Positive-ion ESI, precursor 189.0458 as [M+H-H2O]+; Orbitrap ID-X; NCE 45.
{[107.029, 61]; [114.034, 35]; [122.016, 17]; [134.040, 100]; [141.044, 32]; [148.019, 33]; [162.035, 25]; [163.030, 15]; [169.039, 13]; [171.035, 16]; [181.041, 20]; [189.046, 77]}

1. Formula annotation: C10H7FN2O2
2. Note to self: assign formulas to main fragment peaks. 171.035 C10H4FN2+; 169.039 C10H5N2O+; 141.044 C9H5N2+; 122.016 C7H3FO+; 107.029 C7H4F+
3. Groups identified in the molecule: carboxylic acid; benzene ring; pyrazole; aryl fluoride
4. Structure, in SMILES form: O=C(O)c1c(F)cccc1-n1cccn1
